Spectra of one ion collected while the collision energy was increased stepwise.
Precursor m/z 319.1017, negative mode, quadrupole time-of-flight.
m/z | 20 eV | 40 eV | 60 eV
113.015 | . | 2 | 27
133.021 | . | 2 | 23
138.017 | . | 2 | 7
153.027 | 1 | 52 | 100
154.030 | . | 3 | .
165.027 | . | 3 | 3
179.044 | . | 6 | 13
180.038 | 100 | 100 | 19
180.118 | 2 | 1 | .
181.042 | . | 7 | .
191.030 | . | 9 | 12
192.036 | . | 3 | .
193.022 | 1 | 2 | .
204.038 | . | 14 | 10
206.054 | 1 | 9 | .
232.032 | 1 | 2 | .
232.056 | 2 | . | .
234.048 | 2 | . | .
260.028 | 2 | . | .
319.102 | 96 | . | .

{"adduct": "[M-H]-", "fragments": "204.038 C10H4F2N3-; 180.038 C8H4F2N3-; 179.044 C9H5F2N2-", "formula": "C15H14F2N4O2", "smiles": "CC(C)N1C(=O)CC(Nc2ncnc3cc(F)c(F)cc23)C1=O"}
